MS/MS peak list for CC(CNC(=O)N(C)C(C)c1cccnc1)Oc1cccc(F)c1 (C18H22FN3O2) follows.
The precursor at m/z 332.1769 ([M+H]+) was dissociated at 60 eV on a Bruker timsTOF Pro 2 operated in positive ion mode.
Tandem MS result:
# m/z	Relative [%]
135.092	6.4
121.077	19.9
118.066	2.3
108.082	13.1
106.066	100.0
104.050	2.3
93.058	9.4
91.055	2.2
80.050	35.4
79.055	7.2
79.042	6.9
78.034	17.1
77.039	12.4
Ion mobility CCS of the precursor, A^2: 171.1
